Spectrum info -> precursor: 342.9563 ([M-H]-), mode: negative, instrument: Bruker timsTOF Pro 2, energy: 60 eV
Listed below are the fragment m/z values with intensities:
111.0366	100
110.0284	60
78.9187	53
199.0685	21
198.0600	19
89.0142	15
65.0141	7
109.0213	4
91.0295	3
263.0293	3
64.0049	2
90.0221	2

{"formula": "C12H10BrFN2O2S", "smiles": "Cc1ccc(Br)c(S(=O)(=O)Nc2ccncc2F)c1", "name": "2-bromo-N-(3-fluoropyridin-4-yl)-5-methylbenzene-1-sulfonamide"}
